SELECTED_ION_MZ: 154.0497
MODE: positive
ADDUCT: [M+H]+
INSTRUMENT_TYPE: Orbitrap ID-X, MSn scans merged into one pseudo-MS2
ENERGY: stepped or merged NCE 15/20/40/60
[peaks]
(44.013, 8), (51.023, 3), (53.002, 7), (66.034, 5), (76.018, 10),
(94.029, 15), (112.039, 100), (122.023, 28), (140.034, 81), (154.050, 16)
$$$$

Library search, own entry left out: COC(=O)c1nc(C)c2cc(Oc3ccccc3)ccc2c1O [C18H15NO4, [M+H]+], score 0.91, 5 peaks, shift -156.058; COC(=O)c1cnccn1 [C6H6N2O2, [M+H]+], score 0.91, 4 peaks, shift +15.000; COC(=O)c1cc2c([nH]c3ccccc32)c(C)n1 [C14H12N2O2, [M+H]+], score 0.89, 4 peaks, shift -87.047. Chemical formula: C7H7NO3. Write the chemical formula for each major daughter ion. 140.034 C6H6NO3+; 122.023 C6H4NO2+; 112.039 C5H6NO2+; 94.029 C5H4NO+; 76.018 C5H2N+; 66.034 C4H4N+. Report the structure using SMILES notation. COC(=O)c1ccc(O)cn1.
